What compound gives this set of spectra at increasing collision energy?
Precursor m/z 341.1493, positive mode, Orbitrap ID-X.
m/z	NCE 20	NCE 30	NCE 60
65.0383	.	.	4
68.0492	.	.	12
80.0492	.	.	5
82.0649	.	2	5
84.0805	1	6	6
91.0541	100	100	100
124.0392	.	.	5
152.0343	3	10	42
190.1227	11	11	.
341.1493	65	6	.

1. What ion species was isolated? [M+H]+
2. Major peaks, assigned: 190.1227 C12H16NO+; 152.0343 C7H6NO3+; 91.0541 C7H7+; 68.0492 C4H6N+
3. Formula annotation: C19H20N2O4
4. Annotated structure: O=C(O)c1cncc(C(=O)N2CCC(COCc3ccccc3)C2)c1
